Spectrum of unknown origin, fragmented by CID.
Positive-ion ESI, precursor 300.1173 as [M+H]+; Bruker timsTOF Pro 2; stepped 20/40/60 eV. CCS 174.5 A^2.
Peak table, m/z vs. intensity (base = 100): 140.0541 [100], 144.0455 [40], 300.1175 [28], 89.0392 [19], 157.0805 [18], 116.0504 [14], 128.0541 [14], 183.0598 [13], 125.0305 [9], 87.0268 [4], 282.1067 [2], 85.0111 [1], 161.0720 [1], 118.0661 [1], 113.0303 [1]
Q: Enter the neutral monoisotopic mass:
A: 299.1092
Q: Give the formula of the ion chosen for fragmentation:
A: C16H18N3OS+
Q: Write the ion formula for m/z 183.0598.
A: C8H11N2OS+
Q: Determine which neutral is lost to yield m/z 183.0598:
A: C8H7N
Q: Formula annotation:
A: C16H17N3OS
Q: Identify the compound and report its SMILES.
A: CCc1cnc(CCNC(=O)c2cc3ccccc3[nH]2)s1
